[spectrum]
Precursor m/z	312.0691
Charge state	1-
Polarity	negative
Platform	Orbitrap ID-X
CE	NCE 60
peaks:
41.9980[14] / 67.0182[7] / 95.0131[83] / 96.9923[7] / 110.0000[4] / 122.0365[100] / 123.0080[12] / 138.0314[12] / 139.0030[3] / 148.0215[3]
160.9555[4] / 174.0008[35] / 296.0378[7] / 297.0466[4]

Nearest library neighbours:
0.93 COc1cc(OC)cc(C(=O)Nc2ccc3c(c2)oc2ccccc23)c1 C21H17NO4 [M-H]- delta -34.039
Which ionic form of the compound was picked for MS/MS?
[M-H]-
Candidate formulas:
C6H15ClF3N5O4 (-0.3 ppm), C14H13F2NO5 (+0.6 ppm), C17H15NO3S (-2.8 ppm), C10H20NO6PS (+4.7 ppm); 29 CHNOPSFCl formulas within 5 ppm
Top-ranked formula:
C17H15NO3S
Which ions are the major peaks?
296.0378 C16H10NO3S-, 174.0008 C9H4NOS-, 148.0215 C8H6NS-, 122.0365 C7H6O2-, 41.9980 CNO-
Which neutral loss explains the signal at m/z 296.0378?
CH4
functional_groups:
amide; methoxy; benzene ring; thiophene
Compound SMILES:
COc1cc(OC)cc(C(=O)Nc2ccc3sccc3c2)c1
Name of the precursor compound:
N-(1-benzothiophen-5-yl)-3,5-dimethoxybenzamide
